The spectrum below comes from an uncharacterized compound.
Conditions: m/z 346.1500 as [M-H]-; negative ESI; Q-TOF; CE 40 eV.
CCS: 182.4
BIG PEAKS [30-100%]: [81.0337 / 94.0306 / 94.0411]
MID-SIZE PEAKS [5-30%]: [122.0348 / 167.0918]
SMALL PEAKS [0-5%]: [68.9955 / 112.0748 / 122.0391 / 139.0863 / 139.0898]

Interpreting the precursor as [M-H]- gives M = 346.1500 + 1.0073, i.e. 347.1573 Da.
Elemental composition C14H20F3N5O2 (+1.1 ppm, RDBE 6), picked from 50 formulas within 10 ppm.
Going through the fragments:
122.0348 C5H4N3O-, loss of C9H15F3N2O
94.0411 C4H4N3-, loss of C10H15F3N2O2
For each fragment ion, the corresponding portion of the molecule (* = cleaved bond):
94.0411 *Cn1ccc(N*)n1
The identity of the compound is CN(C)C(=O)Cn1ccc(NC(=O)NC(C)(C2CC2)C(F)(F)F)n1, formula C14H20F3N5O2.
